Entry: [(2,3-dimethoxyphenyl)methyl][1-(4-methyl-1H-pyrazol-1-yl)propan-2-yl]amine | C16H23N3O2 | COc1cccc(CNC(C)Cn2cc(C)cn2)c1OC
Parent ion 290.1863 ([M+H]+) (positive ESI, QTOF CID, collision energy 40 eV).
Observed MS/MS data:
136.0524 100
135.0446 18
91.0547 14
151.0757 6
123.0809 3
